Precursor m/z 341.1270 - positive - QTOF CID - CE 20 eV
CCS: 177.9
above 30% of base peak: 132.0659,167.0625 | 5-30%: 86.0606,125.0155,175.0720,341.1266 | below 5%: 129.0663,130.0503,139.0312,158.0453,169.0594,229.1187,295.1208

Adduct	[M+H]+
Neutral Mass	340.1190
Precursor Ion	C16H22ClN2O4+
Fragments	295.1208 C15H20ClN2O2+; 229.1187 C10H17N2O4+; 175.0720 C6H11N2O4+; 167.0625 C10H12Cl+; 132.0659 C5H10NO3+; 129.0663 C5H9N2O2+; 125.0155 C7H6Cl+; 86.0606 C4H8NO+
Neutral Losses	CH2O2 (formic acid (or H2O + CO)) to 295.1208
Diagnostic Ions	125.0155 = chlorobenzyl
Formula	C16H21ClN2O4
Rdbe	7
Groups	carboxylic acid; urea; benzene ring; morpholine; aryl chloride
Smiles	O1CCN(C(=O)NC(c2ccc(Cl)cc2)C(C)C)CC1C(=O)O
